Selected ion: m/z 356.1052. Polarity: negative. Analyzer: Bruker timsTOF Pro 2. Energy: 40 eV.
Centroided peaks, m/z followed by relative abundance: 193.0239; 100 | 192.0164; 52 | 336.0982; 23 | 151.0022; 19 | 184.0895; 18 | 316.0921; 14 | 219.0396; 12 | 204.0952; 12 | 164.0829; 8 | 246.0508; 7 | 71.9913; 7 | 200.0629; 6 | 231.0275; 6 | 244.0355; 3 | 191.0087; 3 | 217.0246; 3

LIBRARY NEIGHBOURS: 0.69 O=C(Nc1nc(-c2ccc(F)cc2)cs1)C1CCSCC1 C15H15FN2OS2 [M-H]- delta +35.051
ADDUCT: [M-H]-
NEUTRAL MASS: 357.1123
FORMULA: C16H18F3N3OS
SMILES: O=C(CN(CCC)CC(F)F)Nc1nc(-c2ccc(F)cc2)cs1
